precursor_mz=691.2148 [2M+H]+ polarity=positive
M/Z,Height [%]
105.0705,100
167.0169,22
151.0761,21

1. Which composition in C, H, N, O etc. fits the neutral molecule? C18H19NO4S
2. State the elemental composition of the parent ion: C36H39N2O8S2+
3. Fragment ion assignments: 167.0169 C8H7O2S+; 105.0705 C8H9+
4. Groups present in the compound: carboxylic acid, amide, benzene ring, thiophene
5. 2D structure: Cc1ccc(CN(CC(=O)O)C(=O)c2cc3c(s2)CCOC3)cc1
6. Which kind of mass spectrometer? Bruker timsTOF Pro 2
7. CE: 60 eV
8. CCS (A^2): 260.2
